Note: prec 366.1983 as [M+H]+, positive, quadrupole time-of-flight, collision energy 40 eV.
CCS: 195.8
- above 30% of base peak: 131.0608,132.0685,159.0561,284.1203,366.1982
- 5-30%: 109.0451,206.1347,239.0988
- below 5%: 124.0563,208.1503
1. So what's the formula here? C22H24FN3O
2. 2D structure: Fc1ccccc1CN(C(=O)Cc1c[nH]c2ncccc12)C1CCCCC1
